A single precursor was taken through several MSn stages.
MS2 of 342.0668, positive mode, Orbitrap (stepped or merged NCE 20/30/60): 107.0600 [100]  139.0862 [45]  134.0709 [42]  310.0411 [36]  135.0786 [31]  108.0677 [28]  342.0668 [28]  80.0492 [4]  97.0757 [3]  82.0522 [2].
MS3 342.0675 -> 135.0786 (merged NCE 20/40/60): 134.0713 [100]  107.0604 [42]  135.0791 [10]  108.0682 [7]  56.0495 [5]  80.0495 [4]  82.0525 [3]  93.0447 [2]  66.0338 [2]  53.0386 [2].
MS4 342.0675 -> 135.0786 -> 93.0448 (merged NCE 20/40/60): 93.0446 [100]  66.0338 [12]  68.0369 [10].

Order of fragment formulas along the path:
C14H17ClN3O3S+ -(C7H8ClO3S)-> C7H9N3+ -(C2H4N)-> C5H5N2+
Q: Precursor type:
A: [M+H]+
Q: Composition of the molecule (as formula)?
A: C14H16ClN3O3S
Q: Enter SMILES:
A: COC1(c2nccn2C)CN(S(=O)(=O)c2cccc(Cl)c2)C1
